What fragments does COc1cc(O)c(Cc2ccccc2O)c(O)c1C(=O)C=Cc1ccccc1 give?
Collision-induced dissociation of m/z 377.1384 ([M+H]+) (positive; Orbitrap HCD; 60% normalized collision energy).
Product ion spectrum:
LARGE at m/z 179.0339 [C9H7O4+].
MEDIUM at m/z 107.0489 [C7H7O+]	113.0231	151.0388 [C8H7O3+]	167.0339 [C8H7O4+].
SMALL at m/z 79.0540 [C6H7+]	91.0540 [C7H7+]	95.0489 [C6H7O+]	131.0489 [C9H7O+]	197.0445.
